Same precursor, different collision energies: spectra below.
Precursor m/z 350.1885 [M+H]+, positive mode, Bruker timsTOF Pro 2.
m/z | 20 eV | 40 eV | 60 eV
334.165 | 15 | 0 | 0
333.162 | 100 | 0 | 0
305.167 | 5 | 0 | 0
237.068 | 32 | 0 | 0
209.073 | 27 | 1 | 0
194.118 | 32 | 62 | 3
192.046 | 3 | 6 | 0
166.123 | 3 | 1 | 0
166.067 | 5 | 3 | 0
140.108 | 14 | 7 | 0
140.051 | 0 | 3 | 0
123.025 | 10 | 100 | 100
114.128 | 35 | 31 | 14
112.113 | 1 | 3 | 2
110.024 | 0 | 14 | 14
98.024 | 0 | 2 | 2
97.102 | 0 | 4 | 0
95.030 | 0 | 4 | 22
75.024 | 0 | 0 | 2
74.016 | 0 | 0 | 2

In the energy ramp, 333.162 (C18H22FN2O3+) starts as the base peak and 123.025 (C7H4FO+) ends as it.
Q: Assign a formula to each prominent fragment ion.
333.162 C18H22FN2O3+, 237.068 C11H10FN2O3+, 209.073 C10H10FN2O2+, 140.108 C8H14NO+, 123.025 C7H4FO+, 114.128 C7H16N+, 110.024 C5H4NO2+, 95.030 C6H4F+
Formula:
C18H24FN3O3
Structure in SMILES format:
CC1CCCN(C(=O)C(CC(N)=O)NC(=O)c2ccccc2F)CC1
Common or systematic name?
3-[(2-fluorophenyl)formamido]-4-(4-methylazepan-1-yl)-4-oxobutanamide
